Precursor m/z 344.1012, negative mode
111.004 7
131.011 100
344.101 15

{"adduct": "[M-H]-", "formula": "C18H14F3N3O", "fragments": "131.011 C6H2F3-; 111.004 C6HF2-", "smiles": "Cc1ccc(-n2nc(C)cc2NC(=O)c2c(F)cc(F)cc2F)cc1", "instrument": "Bruker timsTOF Pro 2", "collision_energy": "20 eV", "ccs": "181.0"}
